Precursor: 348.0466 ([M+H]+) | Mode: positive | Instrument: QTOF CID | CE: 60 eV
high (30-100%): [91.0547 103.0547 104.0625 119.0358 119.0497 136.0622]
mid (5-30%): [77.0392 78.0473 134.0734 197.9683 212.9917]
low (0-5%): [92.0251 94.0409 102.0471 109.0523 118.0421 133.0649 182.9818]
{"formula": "C14H14BrN5O", "smiles": "COc1cc(Br)ccc1C(C)Nc1ncnc2nc[nH]c12"}
